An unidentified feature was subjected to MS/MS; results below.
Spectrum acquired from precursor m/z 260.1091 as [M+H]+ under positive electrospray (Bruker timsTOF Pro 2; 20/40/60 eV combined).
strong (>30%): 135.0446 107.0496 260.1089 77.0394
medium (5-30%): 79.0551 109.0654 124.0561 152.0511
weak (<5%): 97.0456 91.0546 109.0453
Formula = C15H14FNO2
Smiles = Cc1cc(O)cc(C(=O)Nc2ccc(C)c(F)c2)c1
Name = N-(3-fluoro-4-methylphenyl)-3-hydroxy-5-methylbenzamide
